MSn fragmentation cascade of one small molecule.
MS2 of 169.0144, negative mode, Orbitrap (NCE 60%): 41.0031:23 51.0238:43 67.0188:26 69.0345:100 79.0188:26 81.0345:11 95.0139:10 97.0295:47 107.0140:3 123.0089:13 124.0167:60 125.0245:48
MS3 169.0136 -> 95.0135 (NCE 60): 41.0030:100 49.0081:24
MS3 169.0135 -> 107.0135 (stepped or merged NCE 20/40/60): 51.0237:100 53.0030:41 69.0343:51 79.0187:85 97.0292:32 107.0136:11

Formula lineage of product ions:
C7H5O5- -(C2H2O3)-> C5H3O2-
C7H5O5- -(CH2O3)-> C6H3O2-
1. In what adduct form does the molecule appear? [M-H]-
2. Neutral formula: C7H6O5
3. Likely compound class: Benzene and substituted derivatives / Benzoic acids and derivatives
4. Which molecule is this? Gallic acid
5. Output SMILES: O=C(O)c1cc(O)c(O)c(O)c1
